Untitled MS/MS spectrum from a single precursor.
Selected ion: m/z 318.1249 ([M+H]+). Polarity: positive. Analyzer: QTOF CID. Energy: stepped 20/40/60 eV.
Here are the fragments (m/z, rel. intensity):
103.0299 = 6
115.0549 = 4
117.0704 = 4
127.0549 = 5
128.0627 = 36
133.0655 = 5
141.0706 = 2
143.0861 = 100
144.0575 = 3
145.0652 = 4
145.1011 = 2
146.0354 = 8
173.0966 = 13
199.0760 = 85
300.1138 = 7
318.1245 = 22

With [M+H]+ as the ion type, we get M = 318.1249 - 1.0073 = 317.1176.
10 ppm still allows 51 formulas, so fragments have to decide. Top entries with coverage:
C10H17FN7O2P +3.4 ppm, 99%
C19H15N3O2 +3.8 ppm, 99%
C9H13F2N9O2 +5.0 ppm, 99%
Parsimony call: C19H15N3O2 (+3.8 ppm, RDBE 14) beats C9H13F2N9O2, which covers the fragments equally but needs more heteroatom kinds.
MS2 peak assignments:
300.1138 C19H14N3O+, loss of water (H2O)
199.0760 C13H11O2+, loss of C6H5N3
173.0966 C12H13O+, loss of C7H3N3O
146.0354 C7H4N3O+, loss of C12H12O
145.0652 C10H9O+, loss of C9H7N3O
143.0861 C11H11+, loss of C8H5N3O2
128.0627 C10H8+, loss of C9H8N3O2
127.0549 C10H7+, loss of C9H9N3O2
103.0299 C6H3N2+, loss of C13H13NO2
The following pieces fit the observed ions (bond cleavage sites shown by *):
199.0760 *C(=O)c1ccc(-c2ccc(CC)cc2)o1
173.0966 *c1ccc(-c2ccc(CC)cc2)o1
146.0354 *C(=O)Nc1ccc(C#N)cn1
145.0652 *c1ccc(-c2ccc(*)o2)cc1
Confirmed: CCc1ccc(-c2ccc(C(=O)Nc3ccc(C#N)cn3)o2)cc1 (C19H15N3O2).
